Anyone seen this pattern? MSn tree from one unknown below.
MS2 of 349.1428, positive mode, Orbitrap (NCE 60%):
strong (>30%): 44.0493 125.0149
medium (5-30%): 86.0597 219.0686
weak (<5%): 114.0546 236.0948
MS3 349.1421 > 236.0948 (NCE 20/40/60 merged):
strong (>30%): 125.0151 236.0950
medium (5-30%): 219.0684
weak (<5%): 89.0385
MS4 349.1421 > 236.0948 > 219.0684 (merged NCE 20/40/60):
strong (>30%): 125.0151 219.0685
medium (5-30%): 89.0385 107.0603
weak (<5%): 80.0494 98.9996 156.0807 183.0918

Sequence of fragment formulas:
C17H22ClN4O2+ -(C5H7NO2)-> C12H15ClN3+ -(H3N)-> C12H12ClN2+
Q: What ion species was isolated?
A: [M+H]+
Q: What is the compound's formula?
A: C17H21ClN4O2
Q: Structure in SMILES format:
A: C(Cc1cn(Cc2ccc(Cl)cc2)cn1)NC(=O)CN(C)C(C)=O
